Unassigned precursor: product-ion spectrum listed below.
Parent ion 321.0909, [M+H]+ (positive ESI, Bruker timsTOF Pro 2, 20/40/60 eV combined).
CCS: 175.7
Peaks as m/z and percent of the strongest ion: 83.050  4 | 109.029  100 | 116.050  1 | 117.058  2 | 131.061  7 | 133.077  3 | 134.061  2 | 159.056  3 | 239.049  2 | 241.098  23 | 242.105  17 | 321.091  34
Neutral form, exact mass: 320.0831
What's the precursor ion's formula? C15H17N2O4S+
Peak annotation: 242.105 C14H14N2O2+; 241.098 C14H13N2O2+; 109.029 C6H5O2+
If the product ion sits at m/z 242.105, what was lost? CH3O2S
What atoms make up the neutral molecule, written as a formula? C15H16N2O4S
Identify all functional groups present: amide; aniline nitrogen; sulfonamide; benzene ring; furan
Predicted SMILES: Cc1occc1C(=O)Nc1cccc2c1CCN2S(C)(=O)=O
